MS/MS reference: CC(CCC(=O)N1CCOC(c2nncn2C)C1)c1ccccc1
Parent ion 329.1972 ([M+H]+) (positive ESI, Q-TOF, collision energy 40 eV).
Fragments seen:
84.0562:144 C3H6N3+, 86.0607:138 C4H8NO+, 91.0547:76 C7H7+, 96.0559:23 C4H6N3+, 98.0718:122 C4H8N3+, 105.0340:34, 105.0706:42 C8H9+, 114.0666:51 C4H8N3O+, 128.0626:104 C10H8+, 140.0821:43 C6H10N3O+, 143.0859:172 C11H11+, 161.0964:69 C11H13O+, 169.1087:1000 C7H13N4O+, 246.1489:31 C15H20NO2+
